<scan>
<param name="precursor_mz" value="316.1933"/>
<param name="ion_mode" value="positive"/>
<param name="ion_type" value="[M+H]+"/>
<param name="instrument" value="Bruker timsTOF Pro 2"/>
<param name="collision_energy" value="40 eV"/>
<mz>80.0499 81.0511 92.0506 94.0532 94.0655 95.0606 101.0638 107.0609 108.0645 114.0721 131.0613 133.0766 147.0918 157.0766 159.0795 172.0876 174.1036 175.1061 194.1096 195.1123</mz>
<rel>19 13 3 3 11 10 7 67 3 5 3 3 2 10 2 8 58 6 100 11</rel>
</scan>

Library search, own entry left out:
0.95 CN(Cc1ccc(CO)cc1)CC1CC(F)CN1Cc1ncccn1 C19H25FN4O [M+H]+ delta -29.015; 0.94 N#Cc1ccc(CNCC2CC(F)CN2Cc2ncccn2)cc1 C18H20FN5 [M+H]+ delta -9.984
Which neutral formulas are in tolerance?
C17H22FN5 (+0.3 ppm), C12H25N7OS (+6.0 ppm), C19H25NO3 (+8.2 ppm), C9H23F2N7O3 (+9.5 ppm); 17 CHNOPSFCl formulas within 10 ppm
Molecular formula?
C17H22FN5
Molecular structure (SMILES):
CN(Cc1cccnc1)CC1CC(F)CN1Cc1ncccn1
